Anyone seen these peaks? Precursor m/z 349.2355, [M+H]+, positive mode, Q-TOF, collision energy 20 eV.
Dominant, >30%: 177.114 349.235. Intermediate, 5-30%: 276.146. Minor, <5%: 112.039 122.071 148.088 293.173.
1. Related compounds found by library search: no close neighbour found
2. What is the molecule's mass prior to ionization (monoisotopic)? 348.2274
3. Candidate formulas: C17H28N6O2 (+2.4 ppm), C21H32O4 (-5.3 ppm), C14H32N6O2S (-7.2 ppm); 23 CHNOPSFCl formulas within 10 ppm
4. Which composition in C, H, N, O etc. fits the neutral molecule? C17H28N6O2
5. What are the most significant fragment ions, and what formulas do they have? 276.146 C13H18N5O2+; 177.114 C9H13N4+
6. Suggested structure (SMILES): CN(CC(=O)NC(C)(C)C)C(=O)CN1CCN(c2cnccn2)CC1
